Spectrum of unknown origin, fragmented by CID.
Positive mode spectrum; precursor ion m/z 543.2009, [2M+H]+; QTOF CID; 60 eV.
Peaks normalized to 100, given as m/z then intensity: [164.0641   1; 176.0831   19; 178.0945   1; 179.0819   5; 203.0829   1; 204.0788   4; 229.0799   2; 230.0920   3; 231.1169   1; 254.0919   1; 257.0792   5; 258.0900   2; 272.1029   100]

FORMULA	C14H13N3O3
SMILES	Cn1c(=O)n(C)c2cc(NC(=O)c3ccco3)ccc21
